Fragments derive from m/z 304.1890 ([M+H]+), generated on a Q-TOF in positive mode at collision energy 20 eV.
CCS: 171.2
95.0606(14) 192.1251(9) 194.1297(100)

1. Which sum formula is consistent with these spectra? C14H21N7O
2. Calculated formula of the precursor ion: C14H22N7O+
3. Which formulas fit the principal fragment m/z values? 194.1297 C10H16N3O+; 192.1251 C9H14N5+; 95.0606 C5H7N2+
4. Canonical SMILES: CC(C)c1nc(C2CCCN2Cc2nnnn2C2CC2)no1
5. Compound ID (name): 1-cyclopropyl-5-({2-[5-(propan-2-yl)-1,2,4-oxadiazol-3-yl]pyrrolidin-1-yl}methyl)-1H-1,2,3,4-tetrazole
